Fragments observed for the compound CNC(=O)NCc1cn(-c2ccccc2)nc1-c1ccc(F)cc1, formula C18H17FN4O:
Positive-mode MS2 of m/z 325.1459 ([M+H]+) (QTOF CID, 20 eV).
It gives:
mz_values: [239.099,251.099,294.105,325.147]
intensity_values: [67,43,26,100]
CCS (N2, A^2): 181.0
